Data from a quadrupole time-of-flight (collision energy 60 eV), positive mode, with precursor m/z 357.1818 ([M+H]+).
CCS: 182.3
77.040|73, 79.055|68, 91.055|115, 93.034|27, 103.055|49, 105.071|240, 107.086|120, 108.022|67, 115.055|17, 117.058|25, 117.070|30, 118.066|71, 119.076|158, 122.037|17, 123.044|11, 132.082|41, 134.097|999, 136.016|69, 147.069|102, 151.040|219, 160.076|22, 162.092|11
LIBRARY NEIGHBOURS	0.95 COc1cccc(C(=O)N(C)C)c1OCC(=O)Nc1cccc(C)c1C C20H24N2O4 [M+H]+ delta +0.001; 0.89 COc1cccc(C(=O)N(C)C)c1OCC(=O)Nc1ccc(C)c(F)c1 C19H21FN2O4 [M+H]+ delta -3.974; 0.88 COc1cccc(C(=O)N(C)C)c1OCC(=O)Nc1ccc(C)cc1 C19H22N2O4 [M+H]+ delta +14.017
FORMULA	C20H24N2O4
FRAGMENTS	151.040 C8H7O3+; 134.097 C9H12N+; 119.076 C8H9N+; 107.086 C8H11+; 105.071 C8H9+
SMILES	c1(C)cc(C)ccc1NC(=O)COc1c(OC)cccc1C(=O)N(C)C
